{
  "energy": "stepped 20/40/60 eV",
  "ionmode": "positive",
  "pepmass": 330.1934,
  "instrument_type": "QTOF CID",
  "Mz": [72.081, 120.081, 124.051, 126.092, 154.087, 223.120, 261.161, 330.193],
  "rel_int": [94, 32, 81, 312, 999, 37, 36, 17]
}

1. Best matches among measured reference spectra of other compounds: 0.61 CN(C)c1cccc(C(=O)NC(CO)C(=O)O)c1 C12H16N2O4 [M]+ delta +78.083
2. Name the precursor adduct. [M+H]+
3. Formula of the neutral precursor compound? C17H23N5O2
4. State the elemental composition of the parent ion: C17H24N5O2+
5. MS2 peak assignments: 261.161 C15H21N2O2+; 223.120 C10H15N4O2+; 154.087 C8H12NO2+; 126.092 C7H12NO+; 124.051 C5H6N3O+; 120.081 C8H10N+; 72.081 C4H10N+
6. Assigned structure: CCCN(CC(=O)Nc1ccccc1C)C(=O)CCn1cncn1
